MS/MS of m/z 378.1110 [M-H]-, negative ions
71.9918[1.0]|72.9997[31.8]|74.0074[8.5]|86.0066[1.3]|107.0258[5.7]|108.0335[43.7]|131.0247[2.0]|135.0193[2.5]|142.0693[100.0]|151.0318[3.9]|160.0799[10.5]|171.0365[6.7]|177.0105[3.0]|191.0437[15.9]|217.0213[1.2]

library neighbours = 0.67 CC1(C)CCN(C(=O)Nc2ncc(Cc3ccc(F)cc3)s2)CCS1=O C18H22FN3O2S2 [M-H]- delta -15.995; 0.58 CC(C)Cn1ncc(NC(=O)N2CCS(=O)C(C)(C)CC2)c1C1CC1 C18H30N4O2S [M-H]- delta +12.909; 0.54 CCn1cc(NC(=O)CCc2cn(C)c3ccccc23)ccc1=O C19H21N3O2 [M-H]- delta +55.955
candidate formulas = C15H20F3N3O3S (+1.4 ppm), C14H22ClF4NO4 (+2.4 ppm), C18H19F2N3O2S (+4.4 ppm), C20H18ClN5O (-4.5 ppm), C10H27Cl2N7S2 (+9.6 ppm); 126 CHNOPSFCl formulas within 10 ppm
formula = C15H20F3N3O3S
fragments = 191.0437 C7H6F3N2O-, 160.0799 C7H14NOS-, 151.0318 C7H4FN2O-, 142.0693 C7H12NS-, 74.0074 C2H4NS-, 72.9997 C2H3NS-
smiles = CC1(C)CCN(C(=O)Nc2ccc(OCC(F)(F)F)nc2)CCS1=O
instrument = Bruker timsTOF Pro 2
collision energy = 40 eV
ccs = 189.6
